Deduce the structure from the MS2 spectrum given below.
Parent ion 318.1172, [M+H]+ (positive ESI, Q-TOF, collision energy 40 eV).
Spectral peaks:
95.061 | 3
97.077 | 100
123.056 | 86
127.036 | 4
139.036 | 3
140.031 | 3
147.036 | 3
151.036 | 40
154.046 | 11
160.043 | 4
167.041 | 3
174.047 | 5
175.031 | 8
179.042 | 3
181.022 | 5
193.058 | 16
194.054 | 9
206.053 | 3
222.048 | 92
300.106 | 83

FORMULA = C15H13F2N5O
GROUPS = amide; benzene ring; pyrazole; aryl fluoride
SMILES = Cc1cc(C(=O)Nc2cc(-c3c(F)cccc3F)[nH]n2)n(C)n1
